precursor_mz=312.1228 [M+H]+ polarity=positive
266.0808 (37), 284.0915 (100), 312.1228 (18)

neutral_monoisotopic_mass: 311.1158
Anyone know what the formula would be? C18H17NO4
Can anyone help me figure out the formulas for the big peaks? 284.0915 C16H14NO4+; 266.0808 C16H12NO3+
Which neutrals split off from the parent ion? C2H4 (ethylene) to 284.0915, C2H6O (ethanol) to 266.0808
Which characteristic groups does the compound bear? ester, ketone, benzene ring, pyridine
SMILES: CCOC(=O)c1cc2c(n(-c3ccccc3)c1=O)CCCC2=O
Instrument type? Orbitrap ID-X
CE: NCE 20
